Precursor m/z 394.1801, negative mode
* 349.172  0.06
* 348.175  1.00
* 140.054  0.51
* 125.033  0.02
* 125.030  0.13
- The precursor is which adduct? [M+HCOO]-
- Elemental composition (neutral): C18H27N3O2S
- What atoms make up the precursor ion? C19H28N3O4S-
- Structure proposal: CC(C)(C)c1csc(CNC(=O)C2CCCN(C(=O)C3CC3)C2)n1
- Instrument: Bruker timsTOF Pro 2
- Which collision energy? 20/40/60 eV combined
- CCS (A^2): 204.9
